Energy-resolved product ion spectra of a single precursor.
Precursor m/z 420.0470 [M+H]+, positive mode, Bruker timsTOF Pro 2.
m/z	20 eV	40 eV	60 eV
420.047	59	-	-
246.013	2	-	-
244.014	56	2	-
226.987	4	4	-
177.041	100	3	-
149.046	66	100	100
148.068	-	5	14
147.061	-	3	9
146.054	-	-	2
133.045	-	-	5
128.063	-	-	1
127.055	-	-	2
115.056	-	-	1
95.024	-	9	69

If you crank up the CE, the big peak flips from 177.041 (C7H5N4O2+) to 149.046 (C6H5N4O+).
FRAGMENTS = 177.041 C7H5N4O2+; 149.046 C6H5N4O+; 148.068 C10H9F+
FORMULA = C17H15BrFN5O2
SMILES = n1ccc2c(=O)n(CC(=O)N3CCCC3c3ccc(Br)c(F)c3)ncn12
